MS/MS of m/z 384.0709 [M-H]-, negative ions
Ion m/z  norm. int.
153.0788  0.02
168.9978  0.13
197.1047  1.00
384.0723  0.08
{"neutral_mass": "385.0776", "candidate_formulas": "C15H17ClFN5O2S (+1.6 ppm), C10H12ClF4N9O (-2.0 ppm), C10H17F2N7O3S2 (-5.3 ppm), C14H22F2NO3PS2 (+9.1 ppm); 158 CHNOPSFCl formulas within 10 ppm", "formula": "C15H17ClFN5O2S", "smiles": "c1(NC(=O)N2CCN(CCO)CC2)nnc(-c2c(F)cccc2Cl)s1", "instrument": "Bruker timsTOF Pro 2", "collision_energy": "40 eV", "ccs": "195.5"}
